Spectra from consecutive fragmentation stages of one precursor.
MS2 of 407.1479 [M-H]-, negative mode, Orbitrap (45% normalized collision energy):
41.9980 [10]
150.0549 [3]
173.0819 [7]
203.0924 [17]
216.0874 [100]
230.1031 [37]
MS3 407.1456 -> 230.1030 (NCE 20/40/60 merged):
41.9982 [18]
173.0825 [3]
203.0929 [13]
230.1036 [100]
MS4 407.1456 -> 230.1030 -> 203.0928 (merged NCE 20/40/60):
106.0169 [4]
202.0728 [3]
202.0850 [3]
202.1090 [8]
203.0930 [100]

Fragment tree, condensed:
C20H19N6O4- -(C9H7NO3)-> C11H12N5O- -(CHN)-> C10H11N4O-
Write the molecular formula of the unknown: C20H20N6O4. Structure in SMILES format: COC(=O)c1ccc(NC(=O)Cn2cnc3nc(N4CCCC4)ncc3c2=O)cc1.
